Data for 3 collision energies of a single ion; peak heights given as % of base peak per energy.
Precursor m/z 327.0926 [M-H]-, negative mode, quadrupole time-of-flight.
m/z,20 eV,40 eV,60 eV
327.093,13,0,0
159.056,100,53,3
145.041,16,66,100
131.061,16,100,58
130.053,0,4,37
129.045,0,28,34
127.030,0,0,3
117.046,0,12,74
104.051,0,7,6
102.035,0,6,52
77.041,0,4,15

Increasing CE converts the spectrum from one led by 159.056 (C9H7N2O-) to one led by 145.041 (C8H5N2O-).
FORMULA: C16H16N4O2S
SMILES: CCc1cnc(CNC(=O)Cn2c(=O)cnc3ccccc32)s1
